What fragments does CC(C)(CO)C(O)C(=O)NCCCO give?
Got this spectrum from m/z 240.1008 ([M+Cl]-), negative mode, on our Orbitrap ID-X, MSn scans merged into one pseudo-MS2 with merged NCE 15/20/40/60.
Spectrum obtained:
240.1000:999 204.1234:722 102.0558:326 71.0500:254 72.0452:188 74.0609:143 55.0187:85 44.0139:60 99.0449:54 43.0187:42
